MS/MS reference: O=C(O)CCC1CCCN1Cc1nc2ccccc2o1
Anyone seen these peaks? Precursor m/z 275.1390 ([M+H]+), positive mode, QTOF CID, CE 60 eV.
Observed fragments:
77.0392   19
79.0551   58
81.0707   100
84.0814   16
85.0655   21
91.0548   8
94.0662   8
96.0815   28
104.0495   8
109.0657   18
110.0966   15
120.0450   9
126.0917   27
132.0446   13
138.0915   7
156.1027   16
